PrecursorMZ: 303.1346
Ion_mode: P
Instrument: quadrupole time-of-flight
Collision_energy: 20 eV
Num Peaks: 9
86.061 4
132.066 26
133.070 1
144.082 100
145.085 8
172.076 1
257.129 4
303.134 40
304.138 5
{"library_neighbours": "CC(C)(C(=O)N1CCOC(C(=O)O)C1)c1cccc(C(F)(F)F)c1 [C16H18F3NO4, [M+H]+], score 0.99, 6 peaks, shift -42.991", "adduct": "[M+H]+", "neutral_mass": "302.1267", "formula": "C16H18N2O4", "fragments": "144.082 C10H10N+, 132.066 C5H10NO3+, 86.061 C4H8NO+", "smiles": "Cc1cccc2c(CC(=O)N3CCOC(C(=O)O)C3)c[nH]c12", "name": "4-[2-(7-methyl-1H-indol-3-yl)acetyl]morpholine-2-carboxylic acid"}
